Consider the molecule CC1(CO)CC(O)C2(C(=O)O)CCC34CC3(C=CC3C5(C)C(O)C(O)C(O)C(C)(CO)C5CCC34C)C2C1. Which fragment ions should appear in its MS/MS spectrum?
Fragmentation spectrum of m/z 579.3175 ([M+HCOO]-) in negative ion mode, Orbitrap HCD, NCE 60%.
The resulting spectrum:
| Peak m/z | Rel. Int. |
| :-: | :-: |
| 59.0135 | 1.00 |
| 485.2887 | 0.98 |
| 87.0448 | 0.81 |
| 83.0500 | 0.80 |
| 409.2733 | 0.57 |
| 391.2620 | 0.54 |
| 323.2362 | 0.41 |
